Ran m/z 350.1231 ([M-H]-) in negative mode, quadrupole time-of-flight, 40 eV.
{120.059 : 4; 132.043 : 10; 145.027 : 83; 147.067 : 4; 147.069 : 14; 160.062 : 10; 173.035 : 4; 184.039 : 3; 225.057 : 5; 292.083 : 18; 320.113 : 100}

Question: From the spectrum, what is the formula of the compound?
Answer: C16H16F3N5O
Question: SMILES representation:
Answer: n1cnc(NC(CO)c2cccc(C(F)(F)F)c2)c2ncn(CC)c12
